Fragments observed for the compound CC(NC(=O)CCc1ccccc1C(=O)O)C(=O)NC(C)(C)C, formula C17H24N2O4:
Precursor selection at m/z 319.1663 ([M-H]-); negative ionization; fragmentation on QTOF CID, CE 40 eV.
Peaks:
tall (>30%):
143.1188
medium (5-30%):
87.0562; 126.0919
short (<5%):
131.0500; 127.0875; 148.0760
Collision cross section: 256.7
